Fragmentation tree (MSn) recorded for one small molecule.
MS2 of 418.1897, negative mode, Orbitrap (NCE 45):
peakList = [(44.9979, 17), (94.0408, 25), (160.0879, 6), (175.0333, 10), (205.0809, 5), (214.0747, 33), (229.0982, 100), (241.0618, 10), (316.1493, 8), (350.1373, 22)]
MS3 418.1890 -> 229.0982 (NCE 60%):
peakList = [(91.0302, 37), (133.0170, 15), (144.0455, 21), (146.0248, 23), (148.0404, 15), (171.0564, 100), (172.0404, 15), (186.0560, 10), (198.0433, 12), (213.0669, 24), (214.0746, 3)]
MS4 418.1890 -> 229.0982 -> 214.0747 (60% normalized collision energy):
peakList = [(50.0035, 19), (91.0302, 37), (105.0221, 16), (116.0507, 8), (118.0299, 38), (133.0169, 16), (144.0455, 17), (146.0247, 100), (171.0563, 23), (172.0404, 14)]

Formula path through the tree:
C23H24N5O3- -(C10H11N3O)-> C13H13N2O2- -(CH3)-> C12H10N2O2-
Adduct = [M-H]-
Formula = C23H25N5O3
Smiles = COc1cc(OC)cc(-c2cccc(NC(=O)C3CCN(c4cnccn4)CC3)n2)c1
